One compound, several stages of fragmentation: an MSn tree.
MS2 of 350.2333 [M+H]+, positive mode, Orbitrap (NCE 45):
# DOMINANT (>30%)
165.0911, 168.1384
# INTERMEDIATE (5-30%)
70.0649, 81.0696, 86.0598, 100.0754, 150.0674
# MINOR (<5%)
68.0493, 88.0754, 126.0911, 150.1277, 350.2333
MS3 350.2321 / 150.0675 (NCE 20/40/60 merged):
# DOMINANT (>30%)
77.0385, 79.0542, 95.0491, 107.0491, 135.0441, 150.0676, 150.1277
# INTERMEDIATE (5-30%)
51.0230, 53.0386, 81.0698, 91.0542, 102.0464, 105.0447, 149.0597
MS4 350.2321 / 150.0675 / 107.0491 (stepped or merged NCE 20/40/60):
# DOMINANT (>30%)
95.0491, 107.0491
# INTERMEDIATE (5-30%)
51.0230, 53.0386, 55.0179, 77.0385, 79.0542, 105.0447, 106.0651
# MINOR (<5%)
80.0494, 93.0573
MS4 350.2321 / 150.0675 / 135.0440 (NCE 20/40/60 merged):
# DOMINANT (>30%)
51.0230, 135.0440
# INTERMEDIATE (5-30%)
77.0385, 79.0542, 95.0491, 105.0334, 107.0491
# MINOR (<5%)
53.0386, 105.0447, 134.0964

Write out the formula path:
C20H32NO4+, minus C11H22NO2 gives C9H10O2+, minus C2H3O gives C7H7O+
C20H32NO4+, minus C11H22NO2 gives C9H10O2+, minus CH3 gives C8H7O2+
Top-ranked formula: C20H31NO4. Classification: Tyrosols and derivatives. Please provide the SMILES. OC1CCN(C2CCCCC2OCCc2ccc(OC)c(OC)c2)C1. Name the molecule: Vernakalant.
